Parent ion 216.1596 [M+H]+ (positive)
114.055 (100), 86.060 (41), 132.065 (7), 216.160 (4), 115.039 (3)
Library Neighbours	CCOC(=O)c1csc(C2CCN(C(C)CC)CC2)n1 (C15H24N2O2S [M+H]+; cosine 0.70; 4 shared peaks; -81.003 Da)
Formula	C11H21NO3
Fragments	132.065 C5H10NO3+; 115.039 C5H7O3+; 114.055 C5H8NO2+; 86.060 C4H8NO+
Class	Amino acids, peptides, and analogues
Groups	ester; ketone; primary amine
Smiles	CCCCCCOC(=O)CCC(=O)CN
Name	Hexaminolevulinate
Instrument	Orbitrap ID-X
Collision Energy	20% (normalized)
